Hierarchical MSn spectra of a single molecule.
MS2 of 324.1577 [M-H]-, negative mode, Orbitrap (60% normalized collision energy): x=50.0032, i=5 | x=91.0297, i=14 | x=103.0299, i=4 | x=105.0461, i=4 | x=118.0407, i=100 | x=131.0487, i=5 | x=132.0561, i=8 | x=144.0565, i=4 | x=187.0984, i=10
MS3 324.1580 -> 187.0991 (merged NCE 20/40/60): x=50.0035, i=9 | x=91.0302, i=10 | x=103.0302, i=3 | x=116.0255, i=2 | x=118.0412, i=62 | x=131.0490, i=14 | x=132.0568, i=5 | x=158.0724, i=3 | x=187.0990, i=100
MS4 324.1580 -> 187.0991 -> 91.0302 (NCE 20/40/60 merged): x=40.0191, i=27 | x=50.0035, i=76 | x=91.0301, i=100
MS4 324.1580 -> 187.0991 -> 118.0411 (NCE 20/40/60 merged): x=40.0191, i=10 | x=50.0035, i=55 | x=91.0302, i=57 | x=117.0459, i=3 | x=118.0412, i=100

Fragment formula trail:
C16H18N7O- -(C6H7N3O)-> C10H11N4- -(C5H8N2)-> C5H3N2-
C16H18N7O- -(C6H7N3O)-> C10H11N4- -(C4H7N)-> C6H4N3-
Formula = C16H19N7O
Smiles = CCn1cc(NC(=O)N2CCN(c3ccc(C#N)cn3)CC2)cn1
